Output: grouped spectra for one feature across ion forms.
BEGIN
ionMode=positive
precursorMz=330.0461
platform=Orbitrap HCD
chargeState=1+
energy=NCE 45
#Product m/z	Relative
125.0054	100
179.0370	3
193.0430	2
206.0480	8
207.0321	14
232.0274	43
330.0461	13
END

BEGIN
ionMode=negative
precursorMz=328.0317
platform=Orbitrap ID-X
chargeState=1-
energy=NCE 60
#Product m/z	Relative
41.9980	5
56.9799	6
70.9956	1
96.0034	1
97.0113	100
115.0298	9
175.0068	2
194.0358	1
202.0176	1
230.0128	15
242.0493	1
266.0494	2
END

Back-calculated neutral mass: 329.0388 from 330.0461 as [M+H]+, 329.0390 from 328.0317 as [M-H]-.
formula: C16H12ClN3OS
fragments: from the [M+H]+ precursor, 232.0274 C11H7ClN3O+; 206.0480 C10H9ClN3+; 125.0054 C6H5OS+
smiles: Cc1ccc(C(=O)Nc2cnc(-c3cccc(Cl)c3)nc2)s1
name: N-[2-(3-chlorophenyl)pyrimidin-5-yl]-5-methylthiophene-2-carboxamide
